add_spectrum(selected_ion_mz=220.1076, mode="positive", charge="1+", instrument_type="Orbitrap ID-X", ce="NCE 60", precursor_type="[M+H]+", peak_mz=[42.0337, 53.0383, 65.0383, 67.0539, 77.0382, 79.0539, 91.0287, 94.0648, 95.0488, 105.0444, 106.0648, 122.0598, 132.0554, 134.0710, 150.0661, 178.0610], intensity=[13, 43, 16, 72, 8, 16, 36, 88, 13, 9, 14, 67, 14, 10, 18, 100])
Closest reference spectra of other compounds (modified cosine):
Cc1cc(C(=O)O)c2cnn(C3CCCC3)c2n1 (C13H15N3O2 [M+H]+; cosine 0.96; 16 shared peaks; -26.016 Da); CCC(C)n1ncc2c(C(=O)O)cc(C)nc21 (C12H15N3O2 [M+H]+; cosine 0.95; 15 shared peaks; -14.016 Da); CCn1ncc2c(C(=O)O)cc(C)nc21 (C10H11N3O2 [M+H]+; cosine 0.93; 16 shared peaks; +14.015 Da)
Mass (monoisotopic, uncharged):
219.1008
Molecular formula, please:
C11H13N3O2
Q: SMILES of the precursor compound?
Cc1cc(C(=O)O)c2cnn(C(C)C)c2n1
